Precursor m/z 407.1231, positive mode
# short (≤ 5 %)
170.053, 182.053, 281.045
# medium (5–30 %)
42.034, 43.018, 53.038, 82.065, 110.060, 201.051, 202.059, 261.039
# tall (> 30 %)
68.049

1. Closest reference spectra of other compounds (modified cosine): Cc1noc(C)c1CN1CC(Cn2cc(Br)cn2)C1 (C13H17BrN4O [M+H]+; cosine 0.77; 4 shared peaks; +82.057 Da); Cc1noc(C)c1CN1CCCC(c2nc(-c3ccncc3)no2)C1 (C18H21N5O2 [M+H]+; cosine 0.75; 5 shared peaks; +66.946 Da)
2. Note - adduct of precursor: [M+H]+
3. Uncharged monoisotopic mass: 406.1163
4. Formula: C20H20F2N2O3S
5. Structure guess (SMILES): Cc1noc(C)c1CNC(c1cccc(S(C)(=O)=O)c1)c1cc(F)ccc1F
6. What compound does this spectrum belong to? [(2,5-difluorophenyl)(3-methanesulfonylphenyl)methyl][(3,5-dimethyl-1,2-oxazol-4-yl)methyl]amine
7. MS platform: Orbitrap ID-X
8. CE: NCE 60%
